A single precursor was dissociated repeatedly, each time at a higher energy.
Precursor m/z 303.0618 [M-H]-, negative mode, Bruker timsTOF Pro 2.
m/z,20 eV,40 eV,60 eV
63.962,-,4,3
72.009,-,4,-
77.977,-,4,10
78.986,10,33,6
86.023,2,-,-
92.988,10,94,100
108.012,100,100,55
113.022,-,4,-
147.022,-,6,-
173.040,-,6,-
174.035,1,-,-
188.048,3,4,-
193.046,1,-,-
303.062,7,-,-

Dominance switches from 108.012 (C2H6NO2S-) to 92.988 (CH3NO2S-) across the collision energy range.
- Peak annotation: 108.012 C2H6NO2S-, 92.988 CH3NO2S-, 78.986 CH3O2S-
- What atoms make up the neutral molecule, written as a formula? C12H14F2N2O3S
- Chemical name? N-[2-(2,3-difluorophenyl)cyclopropyl]-2-(methylsulfamoyl)acetamide
- Identify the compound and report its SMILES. CNS(=O)(=O)CC(=O)NC1CC1c1cccc(F)c1F
